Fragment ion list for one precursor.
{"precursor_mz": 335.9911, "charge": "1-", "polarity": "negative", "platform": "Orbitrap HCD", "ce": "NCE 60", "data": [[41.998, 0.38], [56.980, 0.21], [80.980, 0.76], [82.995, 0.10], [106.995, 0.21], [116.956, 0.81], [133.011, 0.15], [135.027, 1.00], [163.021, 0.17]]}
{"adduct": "[M-H]-", "neutral_mass": "336.9998", "precursor_ion": "C15H11ClNO2S2-", "fragments": "135.027 C8H7S-; 116.956 C4H2ClS-; 80.980 C4HS-", "diagnostic_ions": "41.998 = cyanate", "formula": "C15H12ClNO2S2", "rdbe": "10", "groups": "amide, furan, thiophene, aryl chloride", "smiles": "O=C(NCC(c1ccco1)c1cccs1)c1ccc(Cl)s1"}
